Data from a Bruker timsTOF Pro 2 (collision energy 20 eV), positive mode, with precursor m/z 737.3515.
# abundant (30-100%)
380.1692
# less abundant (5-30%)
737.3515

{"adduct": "[2M+Na]+", "formula": "C18H23N5O3"}
